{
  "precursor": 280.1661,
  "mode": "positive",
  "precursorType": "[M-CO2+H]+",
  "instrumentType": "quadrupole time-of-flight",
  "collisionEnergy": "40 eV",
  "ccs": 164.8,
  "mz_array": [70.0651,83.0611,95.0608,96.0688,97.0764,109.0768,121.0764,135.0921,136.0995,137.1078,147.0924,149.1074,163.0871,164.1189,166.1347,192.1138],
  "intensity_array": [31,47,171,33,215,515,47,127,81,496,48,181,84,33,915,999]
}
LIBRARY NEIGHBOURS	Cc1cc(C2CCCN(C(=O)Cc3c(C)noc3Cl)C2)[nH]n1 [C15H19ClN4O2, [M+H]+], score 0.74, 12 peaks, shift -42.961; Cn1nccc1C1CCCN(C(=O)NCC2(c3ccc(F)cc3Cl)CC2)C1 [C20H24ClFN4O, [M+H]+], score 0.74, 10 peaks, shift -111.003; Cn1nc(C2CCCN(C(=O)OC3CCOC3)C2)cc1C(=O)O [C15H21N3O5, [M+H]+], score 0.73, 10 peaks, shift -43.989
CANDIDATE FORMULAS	C15H21N3O5 (+1.6 ppm), C13H23F2N3O2S (+2.3 ppm), C13H26NO6P (-3.5 ppm), C13H20F3N3O3 (+9.2 ppm); 34 CHNOPSFCl formulas within 10 ppm
FORMULA	C15H21N3O5
GROUPS	carboxylic acid; carbamate; piperidine; imidazole
SMILES	Cc1nc(C2CCCN(C(=O)OC3CCOC3)C2)[nH]c1C(=O)O
